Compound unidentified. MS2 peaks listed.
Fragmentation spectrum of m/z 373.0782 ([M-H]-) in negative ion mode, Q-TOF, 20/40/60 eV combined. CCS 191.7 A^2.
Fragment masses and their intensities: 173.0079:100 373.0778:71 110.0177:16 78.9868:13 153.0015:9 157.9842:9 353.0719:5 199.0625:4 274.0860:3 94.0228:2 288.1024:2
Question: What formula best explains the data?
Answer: C17H15FN4O3S
Question: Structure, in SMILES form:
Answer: Cn1cnnc1-c1cccc(NC(=O)c2cc(S(C)(=O)=O)ccc2F)c1
Question: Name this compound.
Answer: 2-fluoro-5-methanesulfonyl-N-[3-(4-methyl-4H-1,2,4-triazol-3-yl)phenyl]benzamide
